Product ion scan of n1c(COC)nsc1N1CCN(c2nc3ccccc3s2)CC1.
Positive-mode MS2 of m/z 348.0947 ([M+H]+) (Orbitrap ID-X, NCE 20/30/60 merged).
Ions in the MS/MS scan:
MZ	norm. int.
68.049	5
71.990	5
149.029	11
163.032	15
175.032	17
176.040	6
177.048	9
189.048	9
190.043	6
202.043	6
216.059	5
257.085	15
260.031	5
283.089	12
316.068	73
348.094	100
